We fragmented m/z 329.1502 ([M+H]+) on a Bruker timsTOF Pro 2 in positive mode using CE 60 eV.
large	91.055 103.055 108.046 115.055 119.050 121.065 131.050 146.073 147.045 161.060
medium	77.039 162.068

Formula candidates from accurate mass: C18H20N2O4 (+1.9 ppm), C12H29N2O2PS2 (+6.5 ppm), C11H25FN4O2S2 (+8.0 ppm); 50 CHNOPSFCl formulas within 10 ppm
Elemental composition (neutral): C18H20N2O4
What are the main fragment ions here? 121.065 C8H9O+; 115.055 C9H7+; 91.055 C7H7+
Lost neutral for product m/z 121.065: C10H12N2O3
Predicted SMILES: COc1ccc(OC)c(C2CC2C(=O)NCc2cc(=O)cc[nH]2)c1
